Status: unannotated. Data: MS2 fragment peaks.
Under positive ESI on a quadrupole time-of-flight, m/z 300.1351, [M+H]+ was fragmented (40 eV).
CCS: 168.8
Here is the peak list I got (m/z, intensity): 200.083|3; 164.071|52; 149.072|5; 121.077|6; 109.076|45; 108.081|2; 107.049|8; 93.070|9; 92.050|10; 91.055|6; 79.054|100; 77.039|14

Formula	C16H17N3O3
Smiles	Cc1cccc(NC(=O)CN2C(=O)C3CC=CCC3C2=O)n1
